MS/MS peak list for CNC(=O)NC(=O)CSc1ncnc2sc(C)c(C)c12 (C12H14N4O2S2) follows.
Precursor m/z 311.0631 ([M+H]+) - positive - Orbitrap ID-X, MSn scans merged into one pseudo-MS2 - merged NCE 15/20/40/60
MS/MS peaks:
65.0385=5.3;136.0215=8.8;163.0323=64.0;165.0481=4.3;168.9888=4.2;209.0202=53.2;237.0151=100.0;280.0212=8.0
